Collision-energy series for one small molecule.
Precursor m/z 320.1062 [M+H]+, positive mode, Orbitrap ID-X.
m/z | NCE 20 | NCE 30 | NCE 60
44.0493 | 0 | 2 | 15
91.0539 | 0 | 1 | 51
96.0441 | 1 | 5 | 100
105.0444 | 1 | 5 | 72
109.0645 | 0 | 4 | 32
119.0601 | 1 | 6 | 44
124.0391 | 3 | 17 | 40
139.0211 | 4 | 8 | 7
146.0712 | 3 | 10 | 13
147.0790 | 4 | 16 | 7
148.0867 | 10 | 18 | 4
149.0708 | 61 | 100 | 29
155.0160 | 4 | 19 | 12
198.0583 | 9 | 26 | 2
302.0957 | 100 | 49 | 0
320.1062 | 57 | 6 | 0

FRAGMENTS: 302.0957 C15H16N3O2S+; 198.0583 C9H12NO2S+; 155.0160 C7H7O2S+; 149.0708 C8H9N2O+; 148.0867 C8H10N3+; 147.0790 C8H9N3+; 146.0712 C8H8N3+; 119.0601 C7H7N2+
FORMULA: C15H17N3O3S
SMILES: Cc1ccc(S(=O)(=O)NCCNC(=O)c2ccccn2)cc1
